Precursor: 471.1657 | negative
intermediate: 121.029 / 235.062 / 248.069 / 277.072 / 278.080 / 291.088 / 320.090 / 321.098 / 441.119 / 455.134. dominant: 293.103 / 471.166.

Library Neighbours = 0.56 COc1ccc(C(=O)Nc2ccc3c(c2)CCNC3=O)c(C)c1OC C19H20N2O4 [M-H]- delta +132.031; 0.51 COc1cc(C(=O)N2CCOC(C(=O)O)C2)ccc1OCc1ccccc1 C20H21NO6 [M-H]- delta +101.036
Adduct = [M-H]-
Formula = C26H24N4O5
Smiles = CNc1nc(-c2cccc(NC(=O)c3ccc(C(=O)OC)cc3)c2)c2cc(OC)c(OC)cc2n1
Name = Lotamilast
Instrument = Orbitrap ID-X, MSn scans merged into one pseudo-MS2
Collision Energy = NCE 20/40/45/60 merged
